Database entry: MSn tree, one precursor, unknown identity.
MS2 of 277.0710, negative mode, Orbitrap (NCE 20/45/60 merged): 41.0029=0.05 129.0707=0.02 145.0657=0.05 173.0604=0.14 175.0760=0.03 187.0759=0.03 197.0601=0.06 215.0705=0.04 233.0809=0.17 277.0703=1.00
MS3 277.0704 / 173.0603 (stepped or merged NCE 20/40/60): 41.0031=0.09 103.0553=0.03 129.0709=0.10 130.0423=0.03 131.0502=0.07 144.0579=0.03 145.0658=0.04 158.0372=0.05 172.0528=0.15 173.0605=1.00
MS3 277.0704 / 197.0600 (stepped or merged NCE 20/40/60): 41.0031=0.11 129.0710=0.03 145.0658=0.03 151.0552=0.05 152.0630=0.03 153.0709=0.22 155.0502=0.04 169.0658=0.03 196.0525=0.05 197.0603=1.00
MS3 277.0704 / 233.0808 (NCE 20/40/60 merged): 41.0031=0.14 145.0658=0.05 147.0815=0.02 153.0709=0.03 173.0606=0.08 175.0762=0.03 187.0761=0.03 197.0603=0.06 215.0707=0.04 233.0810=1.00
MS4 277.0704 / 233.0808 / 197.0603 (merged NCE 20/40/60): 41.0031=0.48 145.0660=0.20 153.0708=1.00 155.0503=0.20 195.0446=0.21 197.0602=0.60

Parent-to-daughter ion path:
C14H13O6-, minus C3H4O4 gives C11H9O2-
C14H13O6-, minus CH4O4 gives C13H9O2-
C14H13O6-, minus CO2 gives C13H13O4-, minus H4O2 gives C13H9O2-
Q: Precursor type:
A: [M-H]-
Q: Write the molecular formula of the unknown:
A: C14H14O6
Q: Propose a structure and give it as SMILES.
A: CC12CC(O)C(O)C=C1c1cc(O)cc(O)c1C(=O)O2
